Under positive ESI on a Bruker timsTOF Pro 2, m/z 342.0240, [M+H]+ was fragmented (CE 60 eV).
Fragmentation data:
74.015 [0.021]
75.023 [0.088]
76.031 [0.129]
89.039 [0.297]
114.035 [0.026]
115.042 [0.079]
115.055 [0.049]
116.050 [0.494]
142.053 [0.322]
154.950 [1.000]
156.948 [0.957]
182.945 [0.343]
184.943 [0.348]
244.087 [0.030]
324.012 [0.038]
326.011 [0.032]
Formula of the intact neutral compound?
C16H12BrN3O
Can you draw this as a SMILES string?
c1cccc(Br)c1C(=O)Nc1ccn(-c2ccccc2)n1
